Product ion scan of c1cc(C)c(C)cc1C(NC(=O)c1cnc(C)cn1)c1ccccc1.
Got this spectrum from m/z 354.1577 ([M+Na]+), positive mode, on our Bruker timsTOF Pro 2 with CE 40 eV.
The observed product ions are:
masses: [153.0695, 165.0685, 165.0730, 167.0874, 179.0863, 180.0922, 195.1178, 196.1149, 196.1274]
heights: [4, 8, 6, 3, 3, 48, 100, 3, 2]
ann: [null, null, null, null, "C14H11+", null, "C15H15+", "C14H14N+", "C15H16+"]
CCS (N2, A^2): 195.8
